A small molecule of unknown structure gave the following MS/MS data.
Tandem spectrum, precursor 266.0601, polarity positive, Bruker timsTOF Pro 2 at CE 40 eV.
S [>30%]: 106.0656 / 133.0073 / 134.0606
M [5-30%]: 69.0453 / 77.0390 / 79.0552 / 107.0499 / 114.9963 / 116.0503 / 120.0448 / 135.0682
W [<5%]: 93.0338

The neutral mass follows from [M+H]+ as 266.0601 - 1.0073 = 265.0528 Da.
34 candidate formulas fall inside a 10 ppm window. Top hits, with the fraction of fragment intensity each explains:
C11H8F5NO +0.8 ppm, 93%
C8H12FN3O4S -1.6 ppm, 100%
C11H11N3O3S +2.7 ppm, 100%
C7H10F2N5O2P -4.5 ppm, 98%
Equal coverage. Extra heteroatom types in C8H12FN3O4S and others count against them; C11H11N3O3S stands (+2.7 ppm, RDBE 8).
Assign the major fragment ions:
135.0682 C8H9NO+, loss of C3H3N2O2S
134.0606 C8H8NO+, loss of C3H4N2O2S
133.0073 C3H5N2O2S+, loss of C8H7NO
120.0448 C7H6NO+, loss of C4H6N2O2S
106.0656 C7H8N+, loss of C4H4N2O3S
79.0552 C6H7+, loss of C5H5N3O3S
69.0453 C3H5N2+, loss of C8H7NO3S
Which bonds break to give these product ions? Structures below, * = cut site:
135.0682 *N1CCOc2ccccc21
134.0606 *N1CCOc2ccccc21
133.0073 *S(=O)(=O)c1cn[nH]c1
79.0552 *c1ccccc1*
The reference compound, O=S(=O)(c1cn[nH]c1)N1CCOc2ccccc21, has the formula C11H11N3O3S.
Alternative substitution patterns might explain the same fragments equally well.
